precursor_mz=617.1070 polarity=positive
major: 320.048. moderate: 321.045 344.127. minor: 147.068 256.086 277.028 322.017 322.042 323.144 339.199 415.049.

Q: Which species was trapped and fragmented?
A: [2M+Na]+
Q: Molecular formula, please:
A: C12H12FN3O3S
Q: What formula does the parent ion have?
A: C24H24F2N6NaO6S2+
Q: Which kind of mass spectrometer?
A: Bruker timsTOF Pro 2
Q: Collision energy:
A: 40 eV
Q: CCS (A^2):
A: 229.0
